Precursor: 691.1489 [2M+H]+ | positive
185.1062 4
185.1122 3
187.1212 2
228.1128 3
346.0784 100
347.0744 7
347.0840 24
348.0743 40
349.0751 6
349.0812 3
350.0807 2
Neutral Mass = 345.0703
Formula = C17H16ClN3OS
Smiles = Cn1c(C2CC2)nc2cc(CNC(=O)c3ccc(Cl)s3)ccc21
Name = 5-chloro-N-[(2-cyclopropyl-1-methyl-1H-1,3-benzodiazol-5-yl)methyl]thiophene-2-carboxamide
Instrument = Bruker timsTOF Pro 2
Collision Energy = 60 eV
Ccs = 239.8
